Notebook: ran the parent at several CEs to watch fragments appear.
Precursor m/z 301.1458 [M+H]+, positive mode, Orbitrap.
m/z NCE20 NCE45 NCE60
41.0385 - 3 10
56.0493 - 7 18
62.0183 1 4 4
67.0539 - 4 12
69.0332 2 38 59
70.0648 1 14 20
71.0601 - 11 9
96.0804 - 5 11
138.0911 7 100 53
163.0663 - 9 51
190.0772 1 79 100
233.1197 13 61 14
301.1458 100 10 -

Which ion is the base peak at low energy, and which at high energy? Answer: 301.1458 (C16H18FN4O+) and 190.0772 (C10H9FN3+), respectively.
Note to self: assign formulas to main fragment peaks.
233.1197 C12H14FN4+; 190.0772 C10H9FN3+; 138.0911 C8H12NO+; 96.0804 C6H10N+; 70.0648 C4H8N+; 69.0332 C4H5O+; 56.0493 C3H6N+
Candidate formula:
C16H17FN4O
Structure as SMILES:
O=C(C1CC1)N1CCN(c2ncnc3ccc(F)cc23)CC1
